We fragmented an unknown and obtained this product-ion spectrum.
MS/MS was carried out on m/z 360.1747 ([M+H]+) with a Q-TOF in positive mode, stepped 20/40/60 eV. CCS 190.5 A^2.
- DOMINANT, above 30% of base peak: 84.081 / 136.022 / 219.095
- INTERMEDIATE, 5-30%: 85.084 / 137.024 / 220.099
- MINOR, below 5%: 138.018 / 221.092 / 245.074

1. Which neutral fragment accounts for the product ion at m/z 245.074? C6H13NO
2. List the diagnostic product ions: 84.081 = tetrahydropyridinium (piperidine type)
3. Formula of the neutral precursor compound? C19H25N3O2S
4. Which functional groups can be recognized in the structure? alcohol, urea, benzene ring, piperidine, thiazole
5. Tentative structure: O=C(NC1CCC(O)CC1)N1CCCCC1c1nc2ccccc2s1
